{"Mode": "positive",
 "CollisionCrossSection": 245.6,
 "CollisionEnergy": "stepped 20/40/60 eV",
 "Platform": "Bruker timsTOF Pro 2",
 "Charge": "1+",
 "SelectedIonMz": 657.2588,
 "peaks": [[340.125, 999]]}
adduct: [2M+Na]+
formula: C14H18F3N3O2
rdbe: 6
